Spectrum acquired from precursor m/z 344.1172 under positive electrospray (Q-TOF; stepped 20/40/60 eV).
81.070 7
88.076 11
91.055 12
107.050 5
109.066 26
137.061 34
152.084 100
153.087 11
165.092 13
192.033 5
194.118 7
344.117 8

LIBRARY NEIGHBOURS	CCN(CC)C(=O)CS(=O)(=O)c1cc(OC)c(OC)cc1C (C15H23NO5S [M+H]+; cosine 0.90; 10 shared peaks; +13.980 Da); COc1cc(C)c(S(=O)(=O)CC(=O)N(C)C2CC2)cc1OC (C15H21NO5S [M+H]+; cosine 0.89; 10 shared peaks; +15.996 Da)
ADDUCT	[M+H]+
CANDIDATE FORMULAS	C15H21NO6S (+2.8 ppm), C12H20ClF2N3O4 (-3.3 ppm), C23H18ClN (-8.3 ppm); 68 CHNOPSFCl formulas within 10 ppm
FORMULA	C15H21NO6S
FRAGMENTS	152.084 C9H12O2+, 137.061 C8H9O2+, 109.066 C7H9O+, 91.055 C7H7+, 88.076 C4H10NO+
SMILES	COc1cc(C)c(S(=O)(=O)CC(=O)N2CCOCC2)cc1OC
